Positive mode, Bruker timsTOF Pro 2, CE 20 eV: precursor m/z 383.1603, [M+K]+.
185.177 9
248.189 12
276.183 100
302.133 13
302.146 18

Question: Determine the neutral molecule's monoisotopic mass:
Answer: 344.1961
Question: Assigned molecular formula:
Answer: C17H24N6O2
Question: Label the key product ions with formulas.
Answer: 302.146 C14H18N6O2+; 276.183 C14H22N5O+; 248.189 C13H22N5+
Question: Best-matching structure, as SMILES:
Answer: Cc1cc(N2CCC(N3CCN(Cc4ccon4)CC3)C2=O)n(C)n1
Question: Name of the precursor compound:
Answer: 1-(1,3-dimethyl-1H-pyrazol-5-yl)-3-{4-[(1,2-oxazol-3-yl)methyl]piperazin-1-yl}pyrrolidin-2-one
